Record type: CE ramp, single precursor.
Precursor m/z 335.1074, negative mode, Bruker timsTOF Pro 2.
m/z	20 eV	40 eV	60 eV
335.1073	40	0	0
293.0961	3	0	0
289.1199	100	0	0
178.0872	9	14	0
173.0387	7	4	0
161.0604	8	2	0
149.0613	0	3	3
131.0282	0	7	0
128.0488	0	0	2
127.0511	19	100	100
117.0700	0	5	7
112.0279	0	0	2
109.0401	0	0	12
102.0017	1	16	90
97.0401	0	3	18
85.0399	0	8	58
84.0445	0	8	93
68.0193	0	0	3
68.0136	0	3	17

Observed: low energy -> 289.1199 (C15H17N2O4-) base peak; high energy -> 127.0511 (C5H7N2O2-) base peak.
- PRECURSOR_TYPE: [M-H]-
- Fragmentation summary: 289.1199 C15H17N2O4-, 178.0872 C10H12NO2-, 127.0511 C5H7N2O2-, 109.0401 C5H5N2O-, 102.0017 C3H4NOS-, 97.0401 C4H5N2O-, 85.0399 C3H5N2O-, 84.0445 C4H6NO-
- Based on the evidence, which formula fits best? C16H20N2O4S
- Predicted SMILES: CC(=O)N1CSCC1C(=O)NCC(Cc1ccccc1)C(=O)O
